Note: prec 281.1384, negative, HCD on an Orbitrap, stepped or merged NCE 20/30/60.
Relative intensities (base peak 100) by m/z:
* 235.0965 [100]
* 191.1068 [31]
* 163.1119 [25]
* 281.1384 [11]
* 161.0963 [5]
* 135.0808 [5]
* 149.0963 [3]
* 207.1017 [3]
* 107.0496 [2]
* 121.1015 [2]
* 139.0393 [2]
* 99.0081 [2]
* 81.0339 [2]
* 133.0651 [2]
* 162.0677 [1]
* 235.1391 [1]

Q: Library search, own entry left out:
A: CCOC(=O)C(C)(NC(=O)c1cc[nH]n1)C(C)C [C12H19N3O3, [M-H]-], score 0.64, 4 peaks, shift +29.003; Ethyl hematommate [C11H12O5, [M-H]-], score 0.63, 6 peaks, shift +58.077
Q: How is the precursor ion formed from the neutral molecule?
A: [M-H]-
Q: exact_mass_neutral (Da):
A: 282.1467
Q: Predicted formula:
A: C15H22O5
Q: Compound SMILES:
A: CCOC(=O)C1C2CCC(=O)C2CC(CC)C1C(=O)O
